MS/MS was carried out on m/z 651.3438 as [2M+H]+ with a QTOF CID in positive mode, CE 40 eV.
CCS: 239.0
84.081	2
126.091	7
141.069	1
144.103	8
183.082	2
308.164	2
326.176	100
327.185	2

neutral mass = 325.1678
formula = C20H23NO3
rdbe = 10
smiles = O=C(O)CC1CCCN(C(=O)CCc2cccc3ccccc23)C1
name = 2-{1-[3-(naphthalen-1-yl)propanoyl]piperidin-3-yl}acetic acid
